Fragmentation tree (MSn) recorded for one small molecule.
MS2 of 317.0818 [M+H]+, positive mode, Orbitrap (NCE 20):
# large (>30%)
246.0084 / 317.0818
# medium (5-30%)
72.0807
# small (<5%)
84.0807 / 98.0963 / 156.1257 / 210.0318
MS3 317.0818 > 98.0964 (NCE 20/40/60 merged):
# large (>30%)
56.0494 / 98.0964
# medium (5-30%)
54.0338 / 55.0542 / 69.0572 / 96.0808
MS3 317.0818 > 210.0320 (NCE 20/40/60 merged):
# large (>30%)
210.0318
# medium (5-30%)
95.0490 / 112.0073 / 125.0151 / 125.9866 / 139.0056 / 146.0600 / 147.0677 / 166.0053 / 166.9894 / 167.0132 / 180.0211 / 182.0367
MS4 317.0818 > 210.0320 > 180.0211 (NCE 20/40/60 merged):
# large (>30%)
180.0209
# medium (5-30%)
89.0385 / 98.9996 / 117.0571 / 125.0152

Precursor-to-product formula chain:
C14H19Cl2N2O2+ -(C8H7Cl2NO2)-> C6H12N+
C14H19Cl2N2O2+ -(C4H10ClN)-> C10H9ClNO2+ -(CH2O)-> C9H7ClNO+
formula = C14H18Cl2N2O2
name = 2-(2,4-dichlorophenoxy)-N-[2-(1-pyrrolidinyl)ethyl]acetamide
smiles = O=C(COc1ccc(Cl)cc1Cl)NCCN1CCCC1
